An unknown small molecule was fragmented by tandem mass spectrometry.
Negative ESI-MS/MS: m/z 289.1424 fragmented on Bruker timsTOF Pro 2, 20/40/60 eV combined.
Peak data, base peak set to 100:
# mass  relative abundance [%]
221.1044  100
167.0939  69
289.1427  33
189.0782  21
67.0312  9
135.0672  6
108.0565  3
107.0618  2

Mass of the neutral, [M-H]- basis: 289.1424 + 1.0073 = 290.1497 Da
22 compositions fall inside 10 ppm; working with C13H18N6O2 (+1.9 ppm; RDBE 8).
Fragment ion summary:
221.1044 C10H13N4O2-, loss of C3H4N2
189.0782 C9H9N4O-, loss of C4H8N2O
167.0939 C7H11N4O-, loss of C6H6N2O
135.0672 C6H7N4-, loss of C7H10N2O2
108.0565 C5H6N3-, loss of C8H11N3O2
67.0312 C3H3N2-, loss of C10H14N4O2
For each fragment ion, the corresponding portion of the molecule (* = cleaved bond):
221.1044 *CCC(=O)N1CC(OC)C(c2c[nH]nn2)C1
189.0782 *CCC(=O)N1CC(*)C(c2c[nH]nn2)C1
167.0939 *N1CC(OC)C(c2c[nH]nn2)C1
135.0672 *C1CN(*)CC1c1c[nH]nn1
This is 1-[(3S,4S)-3-methoxy-4-(1H-1,2,3-triazol-4-yl)pyrrolidin-1-yl]-3-(1H-pyrazol-1-yl)propan-1-one (C13H18N6O2): COC1CN(C(=O)CCn2cccn2)CC1c1c[nH]nn1
Caveat: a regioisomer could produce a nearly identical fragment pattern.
